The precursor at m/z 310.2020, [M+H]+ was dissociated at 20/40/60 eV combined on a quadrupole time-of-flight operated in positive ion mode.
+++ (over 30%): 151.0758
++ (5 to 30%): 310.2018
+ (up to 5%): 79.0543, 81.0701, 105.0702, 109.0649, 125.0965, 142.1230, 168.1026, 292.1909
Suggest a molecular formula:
C17H27NO4
Assigned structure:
Cc1oc(C(C)C)cc1C(=O)NC(CCO)C1CCOCC1
State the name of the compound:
N-[3-hydroxy-1-(oxan-4-yl)propyl]-2-methyl-5-(propan-2-yl)furan-3-carboxamide
